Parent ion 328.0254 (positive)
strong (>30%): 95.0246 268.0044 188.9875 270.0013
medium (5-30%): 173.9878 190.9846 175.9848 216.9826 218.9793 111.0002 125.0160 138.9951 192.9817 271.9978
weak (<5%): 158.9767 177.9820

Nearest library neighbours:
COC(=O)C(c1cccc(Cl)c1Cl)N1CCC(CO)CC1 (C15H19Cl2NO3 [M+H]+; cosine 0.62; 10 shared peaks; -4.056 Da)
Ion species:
[M+H]+
Neutral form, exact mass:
327.0177
Top-ranked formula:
C13H11Cl2N3O3
State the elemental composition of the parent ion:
C13H12Cl2N3O3+
Top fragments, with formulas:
268.0044 C11H8Cl2N3O+, 216.9826 C9H7Cl2O2+, 188.9875 C8H7Cl2O+, 173.9878 C7H6Cl2N+, 95.0246 C4H3N2O+
Compound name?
methyl 2-(2,4-dichlorophenyl)-2-[(1H-pyrazol-3-yl)formamido]acetate
Deduced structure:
c1cc(C(NC(=O)c2cc[nH]n2)C(=O)OC)c(Cl)cc1Cl
Instrument:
Bruker timsTOF Pro 2
Collision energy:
stepped 20/40/60 eV
Collision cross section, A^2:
168.4
